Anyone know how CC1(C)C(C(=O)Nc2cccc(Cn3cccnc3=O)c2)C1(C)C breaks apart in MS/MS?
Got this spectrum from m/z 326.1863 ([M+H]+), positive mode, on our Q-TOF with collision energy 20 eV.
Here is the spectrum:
83.049 26 C5H7O+
97.102 63 C7H13+
132.045 28 C8H6NO+
146.061 161 C9H8NO+
146.098 27 C10H12N+
148.113 111 C10H14N+
202.160 43 C14H20N+
230.155 999 C15H20NO+
326.187 299 C19H24N3O2+
